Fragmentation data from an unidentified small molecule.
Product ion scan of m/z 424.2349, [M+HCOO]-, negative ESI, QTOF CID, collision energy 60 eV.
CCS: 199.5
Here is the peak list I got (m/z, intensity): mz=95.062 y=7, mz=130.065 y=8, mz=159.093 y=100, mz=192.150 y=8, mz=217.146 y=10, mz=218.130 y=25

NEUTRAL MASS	379.2372
FORMULA	C22H29N5O
RDBE	11
SMILES	Cc1n[nH]c(C)c1C1CCCCCN1C(=O)NCCc1c[nH]c2ccccc12
